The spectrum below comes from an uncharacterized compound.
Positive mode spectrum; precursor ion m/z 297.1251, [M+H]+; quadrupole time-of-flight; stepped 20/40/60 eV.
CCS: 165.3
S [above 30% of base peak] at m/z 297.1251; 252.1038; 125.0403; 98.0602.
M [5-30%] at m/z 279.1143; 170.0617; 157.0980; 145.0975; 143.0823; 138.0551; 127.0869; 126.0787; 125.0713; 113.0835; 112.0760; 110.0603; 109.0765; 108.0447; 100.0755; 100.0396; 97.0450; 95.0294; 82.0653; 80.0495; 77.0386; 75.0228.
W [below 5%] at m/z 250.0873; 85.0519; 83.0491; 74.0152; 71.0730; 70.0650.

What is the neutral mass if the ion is [M+H]+? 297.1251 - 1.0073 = 296.1178 Da.
Mass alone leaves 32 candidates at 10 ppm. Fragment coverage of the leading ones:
C14H17FN2O4 +2.0 ppm, 100%
C8H18FN6O3P +5.5 ppm, 98%
C12H14F2N6O -6.4 ppm, 88%
Final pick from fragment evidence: C14H17FN2O4, at +2.0 ppm, RDBE 7.
Fragment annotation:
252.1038 C13H15FNO3+, loss of formamide (or NH3 + CO) (CH3NO)
125.0403 C7H6FO+, loss of C7H12N2O3
98.0602 C5H8NO+, loss of C9H10FNO3
97.0450 C6H6F+, loss of C8H12N2O4
95.0294 C6H4F+, loss of C8H14N2O4
Suggested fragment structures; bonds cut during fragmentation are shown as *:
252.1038 *C1(O)CCN(C(=O)COc2ccccc2F)CC1
125.0403 *COc1ccccc1F
98.0602 *N1CCC(*)(O)CC1
97.0450 *c1ccccc1F
Structure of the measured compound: 1-[2-(2-fluorophenoxy)acetyl]-4-hydroxypiperidine-4-carboxamide, C14H17FN2O4, c1(OCC(=O)N2CCC(O)(C(N)=O)CC2)ccccc1F.
